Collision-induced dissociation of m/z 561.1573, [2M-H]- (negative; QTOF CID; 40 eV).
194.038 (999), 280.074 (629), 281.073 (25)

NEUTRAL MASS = 281.0819
FORMULA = C14H16ClNO3
FRAGMENTS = 280.074 C14H15ClNO3-, 194.038 C10H9ClNO-
RDBE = 7
GROUPS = carboxylic acid; amide; benzene ring; aryl chloride
SMILES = CC(CN(C(=O)c1ccccc1Cl)C1CC1)C(=O)O
